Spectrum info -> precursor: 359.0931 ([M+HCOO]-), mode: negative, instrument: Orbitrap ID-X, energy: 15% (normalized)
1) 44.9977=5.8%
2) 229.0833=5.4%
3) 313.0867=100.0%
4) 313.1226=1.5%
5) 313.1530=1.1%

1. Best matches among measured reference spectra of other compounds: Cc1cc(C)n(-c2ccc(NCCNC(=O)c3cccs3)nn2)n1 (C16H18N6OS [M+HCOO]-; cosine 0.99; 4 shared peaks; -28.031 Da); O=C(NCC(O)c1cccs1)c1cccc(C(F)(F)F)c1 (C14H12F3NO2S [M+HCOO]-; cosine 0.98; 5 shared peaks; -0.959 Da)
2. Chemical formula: C14H14N6OS
3. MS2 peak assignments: 313.0867 C14H13N6OS-; 229.0833 C10H9N6O-
4. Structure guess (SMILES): O=C(NCCNc1ccc(-n2cccn2)nn1)c1cccs1
